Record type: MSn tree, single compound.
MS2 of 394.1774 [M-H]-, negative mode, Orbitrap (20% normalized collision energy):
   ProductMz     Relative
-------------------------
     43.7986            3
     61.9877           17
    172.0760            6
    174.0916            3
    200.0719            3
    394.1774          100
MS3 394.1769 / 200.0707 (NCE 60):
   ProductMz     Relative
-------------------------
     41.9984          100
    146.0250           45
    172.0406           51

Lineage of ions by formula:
C22H24N3O4-, minus C10H14N2O2 gives C12H10NO2-
1. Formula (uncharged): C22H25N3O4
2. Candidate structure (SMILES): O=C(NC1CCN(C(=O)c2ccoc2)CC1)C1CCCN1C(=O)c1ccccc1
